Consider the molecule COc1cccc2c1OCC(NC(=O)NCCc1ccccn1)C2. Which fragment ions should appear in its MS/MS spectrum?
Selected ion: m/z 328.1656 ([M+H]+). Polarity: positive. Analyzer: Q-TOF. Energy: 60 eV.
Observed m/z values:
{"mz": [77.040,78.035,93.059,94.066,103.055,105.071,106.066,149.072], "abundance": [3.4,16.5,3.7,10.3,4.2,2.3,100.0,5.0], "label": ["C6H5+","C5H4N+","C6H7N+","C6H8N+","C8H7+","C8H9+","C7H8N+","C8H9N2O+"]}
